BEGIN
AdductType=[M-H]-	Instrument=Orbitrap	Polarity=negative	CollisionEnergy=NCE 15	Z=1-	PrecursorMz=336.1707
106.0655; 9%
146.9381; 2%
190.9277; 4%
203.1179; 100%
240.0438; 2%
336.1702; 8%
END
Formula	C20H23N3O2
Fragments	203.1179 C12H15N2O-, 106.0655 C7H8N-
Smiles	CCC(=O)N1CCCc2ccc(NC(=O)Nc3cccc(C)c3)cc21
